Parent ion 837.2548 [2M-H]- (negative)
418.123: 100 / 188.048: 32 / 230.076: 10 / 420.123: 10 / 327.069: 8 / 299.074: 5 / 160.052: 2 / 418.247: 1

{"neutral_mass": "419.1304", "formula": "C23H21N3O3S", "fragments": "418.123 C23H20N3O3S-, 230.076 C12H12N3S-", "smiles": "Cc1c(O)ccc2c(CSc3nnc(C4CC4)n3Cc3ccccc3)cc(=O)oc12", "name": "4-{[(4-benzyl-5-cyclopropyl-4H-1,2,4-triazol-3-yl)sulfanyl]methyl}-7-hydroxy-8-methyl-2H-chromen-2-one", "instrument": "Bruker timsTOF Pro 2", "collision_energy": "60 eV", "ccs": "270.9"}
